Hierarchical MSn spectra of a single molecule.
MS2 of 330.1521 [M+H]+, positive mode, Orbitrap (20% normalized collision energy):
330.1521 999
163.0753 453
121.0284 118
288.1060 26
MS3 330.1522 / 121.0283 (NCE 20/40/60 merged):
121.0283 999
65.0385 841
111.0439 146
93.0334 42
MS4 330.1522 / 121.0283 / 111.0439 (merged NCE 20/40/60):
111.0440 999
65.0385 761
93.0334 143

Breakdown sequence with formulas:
C19H24NO2S+, minus C12H19NS gives C7H5O2+
1. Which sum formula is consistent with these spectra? C19H23NO2S
2. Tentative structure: CC(C)Oc1ccc(C(=O)N2CCC(c3ccsc3)CC2)cc1
